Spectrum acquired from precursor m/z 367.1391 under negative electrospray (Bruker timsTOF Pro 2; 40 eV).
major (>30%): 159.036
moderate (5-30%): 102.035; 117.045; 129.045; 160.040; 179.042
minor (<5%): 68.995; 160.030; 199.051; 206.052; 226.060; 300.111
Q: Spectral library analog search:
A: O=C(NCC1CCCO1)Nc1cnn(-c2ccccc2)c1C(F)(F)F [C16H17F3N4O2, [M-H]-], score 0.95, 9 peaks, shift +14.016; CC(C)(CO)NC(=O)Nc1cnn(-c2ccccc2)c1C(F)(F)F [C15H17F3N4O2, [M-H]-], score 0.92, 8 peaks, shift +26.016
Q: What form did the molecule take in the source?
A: [M-H]-
Q: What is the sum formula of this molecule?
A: C17H19F3N4O2
Q: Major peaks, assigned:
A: 226.060 C10H7F3N3-, 206.052 C10H6F2N3-
Q: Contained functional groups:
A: alcohol, urea, benzene ring, pyrazole, trifluoromethyl
Q: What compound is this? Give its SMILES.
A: CC1(C)C(O)CC1NC(=O)Nc1cnn(-c2ccccc2)c1C(F)(F)F
